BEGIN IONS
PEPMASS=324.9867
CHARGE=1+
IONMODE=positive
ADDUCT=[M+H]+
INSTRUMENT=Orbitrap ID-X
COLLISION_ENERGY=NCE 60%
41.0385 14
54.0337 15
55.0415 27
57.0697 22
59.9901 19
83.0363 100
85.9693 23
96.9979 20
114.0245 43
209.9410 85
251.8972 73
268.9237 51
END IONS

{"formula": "C9H13IN2OS", "groups": "thioether; pyrimidine", "smiles": "CCCCSc1nc(=O)c(I)c(C)[nH]1"}
